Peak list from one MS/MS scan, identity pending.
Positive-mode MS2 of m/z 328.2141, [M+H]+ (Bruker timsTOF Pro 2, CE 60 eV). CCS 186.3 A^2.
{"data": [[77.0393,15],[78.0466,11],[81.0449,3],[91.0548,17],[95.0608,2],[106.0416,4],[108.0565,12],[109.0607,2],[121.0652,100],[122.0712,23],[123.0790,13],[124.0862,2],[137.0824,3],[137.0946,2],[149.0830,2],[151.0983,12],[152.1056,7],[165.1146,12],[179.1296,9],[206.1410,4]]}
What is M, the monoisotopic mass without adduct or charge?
327.2059
Which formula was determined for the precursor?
C18H26N5O+
The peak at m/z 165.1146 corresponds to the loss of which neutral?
C10H13NO
What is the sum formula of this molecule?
C18H25N5O
Structure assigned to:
4-{4-[(4-methoxyphenyl)methyl]piperazin-1-yl}-N,N-dimethylpyrimidin-2-amine
Putative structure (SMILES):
COc1ccc(CN2CCN(c3ccnc(N(C)C)n3)CC2)cc1
